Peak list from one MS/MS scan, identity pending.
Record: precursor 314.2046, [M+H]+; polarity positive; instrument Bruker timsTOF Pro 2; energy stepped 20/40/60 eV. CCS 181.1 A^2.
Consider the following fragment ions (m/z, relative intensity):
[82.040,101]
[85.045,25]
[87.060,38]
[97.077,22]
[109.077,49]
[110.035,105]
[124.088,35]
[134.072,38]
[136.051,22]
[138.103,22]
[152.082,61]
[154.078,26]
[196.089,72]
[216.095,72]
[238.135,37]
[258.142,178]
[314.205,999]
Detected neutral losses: C4H8 (butene) to 258.142
Which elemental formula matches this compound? C16H25F2N3O
Give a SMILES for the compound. CC(C)Cn1ncc(NC(=O)CC2CC(F)(F)C2)c1C(C)C
